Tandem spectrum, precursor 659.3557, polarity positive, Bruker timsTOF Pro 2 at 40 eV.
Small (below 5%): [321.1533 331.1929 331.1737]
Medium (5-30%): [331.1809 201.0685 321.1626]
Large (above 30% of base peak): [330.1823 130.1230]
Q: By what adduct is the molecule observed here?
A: [2M+H]+
Q: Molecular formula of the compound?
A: C18H23N3O3
Q: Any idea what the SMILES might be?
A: CCCC1CN(C(=O)NCc2cc(=O)[nH]c3ccccc23)CCO1
